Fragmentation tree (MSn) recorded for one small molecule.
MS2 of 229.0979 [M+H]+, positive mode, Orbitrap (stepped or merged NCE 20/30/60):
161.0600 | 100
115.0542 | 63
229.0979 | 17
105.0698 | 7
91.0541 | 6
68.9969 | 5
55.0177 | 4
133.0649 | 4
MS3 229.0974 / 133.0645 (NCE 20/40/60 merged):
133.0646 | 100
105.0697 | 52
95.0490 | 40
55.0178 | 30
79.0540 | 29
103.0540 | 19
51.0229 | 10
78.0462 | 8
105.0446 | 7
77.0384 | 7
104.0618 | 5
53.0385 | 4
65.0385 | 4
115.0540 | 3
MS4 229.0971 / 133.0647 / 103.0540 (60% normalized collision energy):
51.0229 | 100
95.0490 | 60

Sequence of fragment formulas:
C13H13N2O2+, minus C4H4N2O gives C9H9O+, minus CH2O gives C8H7+
Question: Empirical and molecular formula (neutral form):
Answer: C13H12N2O2
Question: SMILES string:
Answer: c1nccn1Cc1ccc(C=CC(=O)O)cc1
Question: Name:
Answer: ozagrel
